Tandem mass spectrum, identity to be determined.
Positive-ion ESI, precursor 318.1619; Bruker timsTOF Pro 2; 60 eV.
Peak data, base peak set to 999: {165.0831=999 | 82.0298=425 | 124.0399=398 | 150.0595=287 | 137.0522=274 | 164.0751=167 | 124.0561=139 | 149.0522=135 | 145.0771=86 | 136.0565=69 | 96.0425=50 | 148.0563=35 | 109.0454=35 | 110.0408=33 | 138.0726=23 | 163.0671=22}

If [M+H]+ is correct, the neutral compound is 318.1619 - 1.0073 = 317.1546 Da.
Of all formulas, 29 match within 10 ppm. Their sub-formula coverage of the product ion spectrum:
C14H21F2N3O3 -1.5 ppm, 90%
C17H20FN3O2 +2.1 ppm, 98%
C15H25FNO3P -3.1 ppm, 95%
C12H23N5O3S +7.8 ppm, 95%
The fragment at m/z 109.0454 argues against C12H23N5O3S, since only C17H20FN3O2 gives a fit, namely C7H6F+.
Top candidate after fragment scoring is C17H20FN3O2 at +2.1 ppm with RDBE 9.
Here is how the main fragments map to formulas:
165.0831 C9H10FN2+, loss of C8H11NO2
164.0751 C9H9FN2+, loss of C8H12NO2
150.0595 C8H7FN2+, loss of C9H14NO2
149.0522 C8H6FN2+, loss of C9H15NO2
148.0563 C9H7FN+, loss of C8H14N2O2
136.0565 C8H7FN+, loss of C9H14N2O2
124.0561 C7H7FN+, loss of C10H14N2O2
124.0399 C6H6NO2+, loss of C11H15FN2
109.0454 C7H6F+, loss of C10H15N3O2; fluorobenzyl
Structural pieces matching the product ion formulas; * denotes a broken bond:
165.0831 *CN1CCN(*)c2cc(F)ccc21
164.0751 *CN1CCN(*)c2cc(F)ccc21
150.0595 *N1CCN(*)c2cc(F)ccc21
149.0522 *N1CCN(*)c2cc(F)ccc21
Note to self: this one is Fc1ccc2c(c1)N(C(=O)c1nc(C)oc1C)CCN2CCC, C17H20FN3O2.
